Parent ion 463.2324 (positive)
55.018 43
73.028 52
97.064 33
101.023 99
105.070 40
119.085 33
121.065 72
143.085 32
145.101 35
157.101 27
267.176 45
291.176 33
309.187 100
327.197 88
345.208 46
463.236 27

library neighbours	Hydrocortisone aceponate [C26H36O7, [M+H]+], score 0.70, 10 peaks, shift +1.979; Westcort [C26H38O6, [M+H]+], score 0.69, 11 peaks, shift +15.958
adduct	[M+H]+
neutral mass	462.2254
formula	C25H34O8
fragments	121.065 C8H9O+, 105.070 C8H9+, 101.023 C4H5O3+, 73.028 C3H5O2+, 55.018 C3H3O+
name	hydrocortisone hemisuccinate
smiles	CC12CCC(=O)C=C1CCC1C2C(O)CC2(C)C1CCC2(O)C(=O)COC(=O)CCC(=O)O
instrument	Orbitrap ID-X
collision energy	stepped or merged NCE 15/20/60
